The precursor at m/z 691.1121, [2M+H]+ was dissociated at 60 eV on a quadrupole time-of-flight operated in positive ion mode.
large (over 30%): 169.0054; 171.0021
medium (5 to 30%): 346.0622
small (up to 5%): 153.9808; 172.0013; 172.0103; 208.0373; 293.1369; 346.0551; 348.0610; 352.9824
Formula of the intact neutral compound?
C16H12ClN3O4
Write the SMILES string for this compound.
c1ccc(-c2noc(=O)[nH]2)cc1NC(=O)c1cc(Cl)ccc1OC
